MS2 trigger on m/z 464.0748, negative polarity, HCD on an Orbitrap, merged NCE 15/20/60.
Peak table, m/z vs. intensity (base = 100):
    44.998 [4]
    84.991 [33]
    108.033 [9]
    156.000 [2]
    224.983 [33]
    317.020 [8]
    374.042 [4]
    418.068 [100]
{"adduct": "[M+HCOO]-", "neutral_mass": "419.0763", "formula": "C16H16F3N3O5S", "fragments": "418.068 C16H15F3N3O5S-, 224.983 C7H4F3O3S-, 84.991 CF3O-", "groups": "amide, sulfone, alcohol, benzene ring, pyridine, trifluoromethyl", "smiles": "C(=O)(NCC(C)O)c1ncc(S(=O)(=O)c2ccc(OC(F)(F)F)cc2)cc1N"}
